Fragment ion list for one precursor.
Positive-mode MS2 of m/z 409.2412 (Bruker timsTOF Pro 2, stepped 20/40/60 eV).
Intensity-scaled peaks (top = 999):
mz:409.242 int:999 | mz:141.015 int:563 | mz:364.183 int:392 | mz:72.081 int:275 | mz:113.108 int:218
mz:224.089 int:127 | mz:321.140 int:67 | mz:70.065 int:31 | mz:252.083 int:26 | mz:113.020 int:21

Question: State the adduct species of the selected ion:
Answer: [M+H]+
Question: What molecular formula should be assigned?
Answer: C21H30F2N4O2
Question: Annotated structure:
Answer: CN(C)CCN1CCN(C(=O)C2CCN(C(=O)c3ccc(F)cc3F)CC2)CC1
